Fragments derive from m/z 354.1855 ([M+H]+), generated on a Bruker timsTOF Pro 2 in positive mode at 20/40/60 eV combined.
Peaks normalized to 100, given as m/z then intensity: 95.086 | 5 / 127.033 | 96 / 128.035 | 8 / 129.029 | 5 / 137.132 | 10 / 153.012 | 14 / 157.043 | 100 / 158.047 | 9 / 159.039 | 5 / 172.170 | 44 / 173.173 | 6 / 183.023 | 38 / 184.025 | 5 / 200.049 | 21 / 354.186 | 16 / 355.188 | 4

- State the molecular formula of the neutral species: C17H27N3O3S
- Which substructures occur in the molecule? alcohol, urea, thiazole
- Propose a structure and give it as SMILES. CC1CC(C)(C)CC(CO)(NC(=O)Nc2nc3c(s2)COCC3)C1
